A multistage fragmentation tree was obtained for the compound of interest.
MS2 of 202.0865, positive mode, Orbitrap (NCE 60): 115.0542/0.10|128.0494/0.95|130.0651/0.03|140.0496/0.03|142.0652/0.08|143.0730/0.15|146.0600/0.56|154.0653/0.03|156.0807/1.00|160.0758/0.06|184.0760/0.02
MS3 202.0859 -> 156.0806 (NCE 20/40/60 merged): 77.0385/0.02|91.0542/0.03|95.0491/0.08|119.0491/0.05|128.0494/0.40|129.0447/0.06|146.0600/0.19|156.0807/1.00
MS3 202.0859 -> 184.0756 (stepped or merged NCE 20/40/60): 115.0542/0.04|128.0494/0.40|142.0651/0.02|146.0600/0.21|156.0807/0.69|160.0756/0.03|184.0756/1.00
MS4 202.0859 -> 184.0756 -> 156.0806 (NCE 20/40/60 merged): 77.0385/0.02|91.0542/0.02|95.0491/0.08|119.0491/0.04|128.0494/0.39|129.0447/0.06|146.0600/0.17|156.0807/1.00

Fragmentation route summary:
C12H12NO2+ -(CH2O2)-> C11H10N+
C12H12NO2+ -(H2O)-> C12H10NO+ -(CO)-> C11H10N+
Q: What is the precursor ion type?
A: [M+H]+
Q: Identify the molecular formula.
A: C12H11NO2
Q: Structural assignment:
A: O=C(O)CCc1ccc2ccccc2n1
Q: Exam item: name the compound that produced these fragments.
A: 2-quinolinepropanoic acid
